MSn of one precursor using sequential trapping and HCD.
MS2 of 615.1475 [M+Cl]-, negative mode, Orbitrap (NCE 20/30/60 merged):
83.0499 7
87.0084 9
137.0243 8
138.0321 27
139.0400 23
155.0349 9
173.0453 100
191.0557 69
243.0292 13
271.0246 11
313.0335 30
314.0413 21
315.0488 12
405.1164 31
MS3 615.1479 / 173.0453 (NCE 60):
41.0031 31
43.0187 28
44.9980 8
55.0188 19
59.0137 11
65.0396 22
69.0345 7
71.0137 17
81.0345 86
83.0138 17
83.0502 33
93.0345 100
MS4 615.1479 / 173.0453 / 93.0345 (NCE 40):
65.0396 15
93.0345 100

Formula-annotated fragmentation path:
C27H32ClO14-, minus C20H23ClO9 gives C7H9O5-, minus CH4O4 gives C6H5O-
Formula: C27H32O14
Smiles: c1cc(OC2OC(COC(=O)c3ccccc3)C(O)C(O)C2O)c(COC(=O)C2(O)C(O)CCC(O)C2O)cc1O
